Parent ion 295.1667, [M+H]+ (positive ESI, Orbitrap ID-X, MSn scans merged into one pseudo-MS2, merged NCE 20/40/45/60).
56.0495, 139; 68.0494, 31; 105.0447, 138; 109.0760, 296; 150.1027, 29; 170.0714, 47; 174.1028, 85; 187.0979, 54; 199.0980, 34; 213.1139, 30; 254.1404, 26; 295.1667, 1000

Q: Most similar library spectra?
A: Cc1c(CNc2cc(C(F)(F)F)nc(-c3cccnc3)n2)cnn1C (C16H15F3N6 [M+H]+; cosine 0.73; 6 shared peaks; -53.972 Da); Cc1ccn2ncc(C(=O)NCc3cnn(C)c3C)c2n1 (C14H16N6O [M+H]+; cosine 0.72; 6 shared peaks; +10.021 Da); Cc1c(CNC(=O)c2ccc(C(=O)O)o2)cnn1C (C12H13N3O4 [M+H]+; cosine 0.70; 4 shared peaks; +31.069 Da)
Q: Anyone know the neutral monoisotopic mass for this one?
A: 294.1593
Q: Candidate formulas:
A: C16H18N6 (+0.4 ppm), C13H27O5P (-0.6 ppm), C8H19F5N6 (+1.0 ppm), C13H27FN2S2 (-1.9 ppm), C15H22F4O (-4.3 ppm); 12 CHNOPSFCl formulas within 5 ppm
Q: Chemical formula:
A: C16H18N6
Q: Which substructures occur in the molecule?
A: pyridine; pyrazole; pyrimidine
Q: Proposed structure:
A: Cc1cc(Nc2c(C)nn(C)c2C)nc(-c2cccnc2)n1
